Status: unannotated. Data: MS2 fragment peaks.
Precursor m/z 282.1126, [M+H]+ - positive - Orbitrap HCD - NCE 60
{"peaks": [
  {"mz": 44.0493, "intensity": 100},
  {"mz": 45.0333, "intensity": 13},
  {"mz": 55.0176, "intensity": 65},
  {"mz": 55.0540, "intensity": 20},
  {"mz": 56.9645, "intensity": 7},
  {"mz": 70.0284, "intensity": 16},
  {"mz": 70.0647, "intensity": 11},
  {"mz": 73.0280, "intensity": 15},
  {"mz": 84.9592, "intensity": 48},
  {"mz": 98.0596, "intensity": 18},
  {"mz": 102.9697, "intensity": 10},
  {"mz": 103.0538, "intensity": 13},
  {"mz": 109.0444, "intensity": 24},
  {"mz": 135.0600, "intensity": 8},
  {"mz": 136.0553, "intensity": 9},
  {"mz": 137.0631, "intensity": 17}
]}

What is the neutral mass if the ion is [M+H]+? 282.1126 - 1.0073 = 281.1053 Da.
15 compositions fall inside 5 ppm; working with C14H16FNO4 (-3.6 ppm; RDBE 7).
Interpretation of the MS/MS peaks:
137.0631 C8H8FN+, loss of C6H9O4
109.0444 C7H6F+, loss of C7H11NO4; fluorobenzyl
98.0596 C5H8NO+, loss of C9H9FO3
73.0280 C3H5O2+, loss of C11H12FNO2
70.0284 C3H4NO+, loss of C11H13FO3
55.0540 C4H7+, loss of C10H10FNO4
55.0176 C3H3O+, loss of C11H14FNO3
45.0333 C2H5O+, loss of C12H12FNO3
44.0493 C2H6N+, loss of C12H11FO4
It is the C14H16FNO4 compound drawn as C1C(c2ccc(F)cc2)OCCN1C(=O)CCC(=O)O.
Other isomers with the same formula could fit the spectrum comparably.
